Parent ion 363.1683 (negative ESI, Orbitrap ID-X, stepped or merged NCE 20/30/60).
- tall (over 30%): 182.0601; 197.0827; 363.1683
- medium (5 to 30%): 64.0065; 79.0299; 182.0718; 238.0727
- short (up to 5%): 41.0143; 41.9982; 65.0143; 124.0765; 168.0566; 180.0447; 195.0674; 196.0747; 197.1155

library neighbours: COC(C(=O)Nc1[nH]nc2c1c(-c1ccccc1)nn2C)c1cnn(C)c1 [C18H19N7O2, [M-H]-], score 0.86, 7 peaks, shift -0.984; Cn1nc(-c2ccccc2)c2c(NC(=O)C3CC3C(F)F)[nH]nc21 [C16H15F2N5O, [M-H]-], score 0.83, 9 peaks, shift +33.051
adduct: [M-H]-
candidate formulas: C12H27F3N4O3S (-0.1 ppm), C18H28N4S2 (+0.1 ppm), C18H20N8O (-1.2 ppm), C15H26F2N4O2S (+3.1 ppm); 29 CHNOPSFCl formulas within 5 ppm
formula: C18H20N8O
fragments: 197.0827 C11H9N4-, 182.0718 C11H8N3-, 64.0065 C3N2-
smiles: Cc1c(C(=O)Nc2[nH]nc3c2c(-c2ccccc2)nn3C)nnn1C(C)C
